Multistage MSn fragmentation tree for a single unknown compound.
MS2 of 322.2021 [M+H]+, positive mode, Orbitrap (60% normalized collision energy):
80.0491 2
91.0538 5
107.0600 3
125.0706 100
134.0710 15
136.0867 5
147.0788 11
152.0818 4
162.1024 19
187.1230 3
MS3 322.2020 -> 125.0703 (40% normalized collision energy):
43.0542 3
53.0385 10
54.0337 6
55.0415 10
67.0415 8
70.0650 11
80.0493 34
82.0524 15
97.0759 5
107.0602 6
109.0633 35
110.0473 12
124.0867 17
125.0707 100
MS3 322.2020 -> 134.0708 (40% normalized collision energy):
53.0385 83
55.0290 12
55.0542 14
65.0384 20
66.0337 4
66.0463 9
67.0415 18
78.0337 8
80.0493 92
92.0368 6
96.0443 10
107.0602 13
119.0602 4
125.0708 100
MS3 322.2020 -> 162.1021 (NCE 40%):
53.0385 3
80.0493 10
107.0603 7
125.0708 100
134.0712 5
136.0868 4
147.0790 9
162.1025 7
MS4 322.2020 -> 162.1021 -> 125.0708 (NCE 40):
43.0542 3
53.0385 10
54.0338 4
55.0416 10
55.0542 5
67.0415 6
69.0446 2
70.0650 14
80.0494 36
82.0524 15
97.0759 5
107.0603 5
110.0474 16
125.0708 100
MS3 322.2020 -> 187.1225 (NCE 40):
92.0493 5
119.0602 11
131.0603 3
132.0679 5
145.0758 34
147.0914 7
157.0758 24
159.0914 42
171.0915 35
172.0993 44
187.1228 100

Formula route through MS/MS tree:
C19H24N5+ -(C12H16N2)-> C7H8N3+
C19H24N5+ -(C10H12N2)-> C9H12N3+
C19H24N5+ -(C7H9N3)-> C12H15N2+
Q: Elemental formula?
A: C19H23N5
Q: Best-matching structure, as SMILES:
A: c1ccc2nc(C(C)C)n(C3CN(c4ncc(CC)cn4)C3)c2c1
